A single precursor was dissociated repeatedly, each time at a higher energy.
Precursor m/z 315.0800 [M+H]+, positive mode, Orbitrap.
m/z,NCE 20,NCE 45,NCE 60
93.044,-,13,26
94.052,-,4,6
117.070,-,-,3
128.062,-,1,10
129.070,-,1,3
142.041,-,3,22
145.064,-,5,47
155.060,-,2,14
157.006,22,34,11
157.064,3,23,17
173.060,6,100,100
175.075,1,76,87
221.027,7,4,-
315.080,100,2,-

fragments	157.006 C5H5N2O2S+, 145.064 C10H9O+, 142.041 C10H6O+, 128.062 C10H8+, 93.044 C5H5N2+
formula	C16H14N2O3S
smiles	c12ccccc1c(S(=O)(=O)Nc1ccncc1)ccc2OC
